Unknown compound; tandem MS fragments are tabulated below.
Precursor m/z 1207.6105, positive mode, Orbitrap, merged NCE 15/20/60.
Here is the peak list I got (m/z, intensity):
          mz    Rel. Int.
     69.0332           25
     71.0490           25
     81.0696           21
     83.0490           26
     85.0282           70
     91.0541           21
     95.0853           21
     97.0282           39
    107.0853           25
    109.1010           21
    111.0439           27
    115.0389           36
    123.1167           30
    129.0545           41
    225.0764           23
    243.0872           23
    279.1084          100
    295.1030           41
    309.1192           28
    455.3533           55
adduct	[M+H]+
formula	C58H94O26
smiles	C1(C)(O)CC(C=C(C)C)OC23CC4(CO2)C(CCC2C5(C)CCC(OC6OCC(O)C(OC7OC(COC8OC(CO)C(O)C(O)C8O)C(O)C(O)C7OC7OCC(O)C(O)C7O)C6OC6OC(C)C(O)C(O)C6O)C(C)(C)C5CCC24C)C13
name	Jujuboside A
